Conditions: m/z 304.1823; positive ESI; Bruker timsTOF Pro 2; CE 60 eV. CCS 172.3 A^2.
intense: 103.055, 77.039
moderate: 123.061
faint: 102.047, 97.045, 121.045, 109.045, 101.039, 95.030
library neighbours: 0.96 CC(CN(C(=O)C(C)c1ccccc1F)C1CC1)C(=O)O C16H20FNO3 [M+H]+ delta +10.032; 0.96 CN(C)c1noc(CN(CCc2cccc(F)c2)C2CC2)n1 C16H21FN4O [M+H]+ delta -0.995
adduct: [M+H]+
neutral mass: 303.1747
formula: C17H22FN3O
diagnostic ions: 77.039 = phenyl
rdbe: 8
groups: tertiary amine, benzene ring, aryl fluoride
smiles: CC(C)c1nnc(CN(CCc2cccc(F)c2)C2CC2)o1
